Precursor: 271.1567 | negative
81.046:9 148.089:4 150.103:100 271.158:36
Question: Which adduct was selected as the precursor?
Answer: [M-H]-
Question: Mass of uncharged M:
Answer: 272.1637
Question: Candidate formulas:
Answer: C15H20N4O (+1.0 ppm), C13H25N2O2P (-5.1 ppm), C9H22F2N4O3 (-7.4 ppm); 10 CHNOPSFCl formulas within 10 ppm
Question: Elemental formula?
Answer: C15H20N4O
Question: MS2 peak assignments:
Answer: 150.103 C8H12N3-; 148.089 C8H10N3-; 81.046 C4H5N2-
Question: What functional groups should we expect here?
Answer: amide, piperidine, pyrazole
Question: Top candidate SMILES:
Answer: CCc1[nH]ccc1C(=O)N1CCCC(c2ccn[nH]2)C1
Question: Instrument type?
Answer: Bruker timsTOF Pro 2
Question: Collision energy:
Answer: 20/40/60 eV combined
Question: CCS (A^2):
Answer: 165.5
